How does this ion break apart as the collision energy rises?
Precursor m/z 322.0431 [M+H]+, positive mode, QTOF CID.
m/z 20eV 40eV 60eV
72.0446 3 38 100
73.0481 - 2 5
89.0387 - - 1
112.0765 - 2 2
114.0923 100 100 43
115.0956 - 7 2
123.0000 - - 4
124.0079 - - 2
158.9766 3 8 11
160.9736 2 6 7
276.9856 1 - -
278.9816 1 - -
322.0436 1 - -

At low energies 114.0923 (C6H12NO+) dominates the spectrum; 72.0446 (C3H6NO+) does so at high energies.
{"fragments": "158.9766 C7H5Cl2+, 114.0923 C6H12NO+, 72.0446 C3H6NO+", "formula": "C13H17Cl2NO2S", "name": "4-[(2,5-dichlorophenyl)methanesulfinyl]-N,N-dimethylbutanamide", "smiles": "O=C(CCCS(=O)Cc1cc(Cl)ccc1Cl)N(C)C"}
